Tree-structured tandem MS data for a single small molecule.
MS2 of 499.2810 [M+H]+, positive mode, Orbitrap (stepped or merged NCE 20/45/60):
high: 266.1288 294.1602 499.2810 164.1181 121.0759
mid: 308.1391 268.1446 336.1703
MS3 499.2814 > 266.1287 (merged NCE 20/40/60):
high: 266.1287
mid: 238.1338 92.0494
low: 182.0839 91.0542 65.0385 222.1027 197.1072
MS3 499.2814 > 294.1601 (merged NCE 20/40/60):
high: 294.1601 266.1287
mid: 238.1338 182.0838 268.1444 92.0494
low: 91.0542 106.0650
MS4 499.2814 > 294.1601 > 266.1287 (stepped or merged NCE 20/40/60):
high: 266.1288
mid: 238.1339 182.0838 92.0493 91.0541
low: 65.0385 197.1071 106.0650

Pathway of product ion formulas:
C29H35N6O2+ -(C13H19N3O)-> C16H16N3O+
C29H35N6O2+ -(C11H15N3O)-> C18H20N3O+ -(C2H4)-> C16H16N3O+
FORMULA: C29H34N6O2
SMILES: CCOc1nc2c(c(C)nn2-c2cccc(C)c2)c(C)c1CCC(=O)N1CCN(c2ccccn2)CC1
